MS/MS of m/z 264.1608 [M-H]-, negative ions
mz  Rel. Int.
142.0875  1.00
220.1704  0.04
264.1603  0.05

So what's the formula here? C15H23NO3
Elemental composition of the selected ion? C15H22NO3-
Identify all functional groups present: carboxylic acid, amide, piperidine
Structure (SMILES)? O=C(O)CC1CCCCN1C(=O)CC1=CCCCC1
Instrument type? Bruker timsTOF Pro 2
Which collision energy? 20 eV
Collision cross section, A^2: 178.0
